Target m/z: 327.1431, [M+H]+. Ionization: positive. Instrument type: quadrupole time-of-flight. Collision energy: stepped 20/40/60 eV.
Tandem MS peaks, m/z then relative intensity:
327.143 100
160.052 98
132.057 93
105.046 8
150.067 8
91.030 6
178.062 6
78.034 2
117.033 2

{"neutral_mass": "326.1354", "formula": "C15H17F3N4O", "groups": "amide; pyridine; imidazole; trifluoromethyl", "smiles": "O=C(c1ccnc2c1ncn2C)N1CCCCCC1C(F)(F)F"}
